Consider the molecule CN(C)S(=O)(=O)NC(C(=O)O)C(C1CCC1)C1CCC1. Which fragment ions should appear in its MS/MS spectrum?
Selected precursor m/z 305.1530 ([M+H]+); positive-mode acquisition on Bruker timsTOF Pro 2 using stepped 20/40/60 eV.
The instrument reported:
79.055	4	C6H7+
93.071	5	C7H9+
107.086	5	C8H11+
108.012	43	C2H6NO2S+
125.039	3
135.118	11	C10H15+
137.039	100
152.144	16	C10H18N+
259.148	73	C12H23N2O2S+
305.154	6	C13H25N2O4S+
